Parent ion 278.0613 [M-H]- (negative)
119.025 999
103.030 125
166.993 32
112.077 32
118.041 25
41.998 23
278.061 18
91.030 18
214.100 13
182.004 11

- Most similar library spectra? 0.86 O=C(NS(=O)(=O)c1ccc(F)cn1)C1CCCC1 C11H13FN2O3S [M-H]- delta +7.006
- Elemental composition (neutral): C12H13N3O3S
- Major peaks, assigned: 166.993 C6H3N2O2S-, 112.077 C6H10NO-, 103.030 C6H3N2-
- Fingerprint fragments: 41.998 = cyanate
- Molecular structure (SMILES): N#Cc1cncc(S(=O)(=O)NC(=O)C2CCCC2)c1
- Instrument: Orbitrap ID-X
- Which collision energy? NCE 45
